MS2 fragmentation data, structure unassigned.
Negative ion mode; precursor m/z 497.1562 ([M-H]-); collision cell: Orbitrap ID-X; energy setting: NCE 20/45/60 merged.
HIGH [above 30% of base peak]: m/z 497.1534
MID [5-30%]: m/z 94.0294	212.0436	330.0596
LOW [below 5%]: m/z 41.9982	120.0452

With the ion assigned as [M-H]-, the free molecule has mass 497.1562 + 1.0073 = 498.1635.
Accurate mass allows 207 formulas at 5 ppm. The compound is C24H21F3N6O3 (+1.5 ppm, 16 rings plus double bonds).
Interpretation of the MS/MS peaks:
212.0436 C9H5F3N3-, loss of C15H15N3O3
94.0294 C5H4NO-, loss of C19H16F3N5O2
Note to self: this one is CCOCCn1cc(C(=O)Nc2ccc(-n3nc(-c4cccnc4)cc3C(F)(F)F)cn2)ccc1=O, C24H21F3N6O3.
